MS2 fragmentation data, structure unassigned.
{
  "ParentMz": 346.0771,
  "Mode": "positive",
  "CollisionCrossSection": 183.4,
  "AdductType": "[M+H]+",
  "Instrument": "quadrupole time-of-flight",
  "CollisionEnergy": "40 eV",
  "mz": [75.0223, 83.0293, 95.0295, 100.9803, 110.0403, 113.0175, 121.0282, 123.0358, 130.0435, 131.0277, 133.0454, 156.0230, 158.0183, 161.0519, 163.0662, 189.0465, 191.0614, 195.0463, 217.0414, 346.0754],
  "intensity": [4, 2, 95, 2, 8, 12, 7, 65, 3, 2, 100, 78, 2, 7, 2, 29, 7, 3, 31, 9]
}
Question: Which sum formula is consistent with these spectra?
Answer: C15H12FN5O2S
Question: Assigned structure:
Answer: c1cc(-n2nc(C(=O)Nc3nnc(CC)s3)ccc2=O)ccc1F
